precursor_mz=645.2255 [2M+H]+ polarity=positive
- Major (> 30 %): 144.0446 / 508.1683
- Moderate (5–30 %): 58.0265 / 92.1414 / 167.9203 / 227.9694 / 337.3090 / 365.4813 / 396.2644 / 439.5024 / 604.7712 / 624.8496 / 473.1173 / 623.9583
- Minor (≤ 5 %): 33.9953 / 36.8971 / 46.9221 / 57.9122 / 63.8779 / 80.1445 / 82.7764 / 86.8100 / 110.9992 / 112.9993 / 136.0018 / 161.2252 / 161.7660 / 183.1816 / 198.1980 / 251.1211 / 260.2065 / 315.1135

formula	C14H18N4O3S
groups	amide; sulfonamide; benzene ring; indole; piperazine
smiles	CNS(=O)(=O)N1CCN(C(=O)c2cccc3cc[nH]c23)CC1
name	4-(1H-indole-7-carbonyl)-N-methylpiperazine-1-sulfonamide
instrument	Bruker timsTOF Pro 2
collision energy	60 eV
ccs	229.2
